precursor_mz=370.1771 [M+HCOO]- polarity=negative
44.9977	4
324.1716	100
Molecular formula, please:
C19H23N3O2
Which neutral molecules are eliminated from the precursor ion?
CH2O2 (formic acid from the adduct) to 324.1716
Translate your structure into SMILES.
O=C(NCC1(C(O)c2ccccc2)CC1)c1n[nH]c2c1CCCC2
Instrument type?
Orbitrap ID-X
Energy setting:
NCE 20%
